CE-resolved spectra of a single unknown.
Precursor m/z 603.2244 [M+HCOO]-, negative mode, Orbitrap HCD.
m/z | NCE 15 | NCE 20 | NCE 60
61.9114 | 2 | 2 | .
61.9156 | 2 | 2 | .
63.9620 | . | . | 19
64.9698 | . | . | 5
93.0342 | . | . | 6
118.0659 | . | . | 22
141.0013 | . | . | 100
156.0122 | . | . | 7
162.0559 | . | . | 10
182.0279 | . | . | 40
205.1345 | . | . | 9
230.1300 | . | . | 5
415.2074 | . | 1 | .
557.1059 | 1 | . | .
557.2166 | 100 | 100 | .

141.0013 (C6H5O2S-) becomes the base peak at high energy, while 557.2166 (C26H33N6O6S-) holds that role at low energy.
fragments: 557.2166 C26H33N6O6S-; 182.0279 C8H8NO2S-; 162.0559 C9H8NO2-; 141.0013 C6H5O2S-; 118.0659 C8H8N-; 63.9620 O2S-
formula: C26H34N6O6S
smiles: NC(N)=NCCCCC(=O)Nc1ccc(CC(NC(=O)C2CCCN2S(=O)(=O)c2ccccc2)C(=O)O)cc1
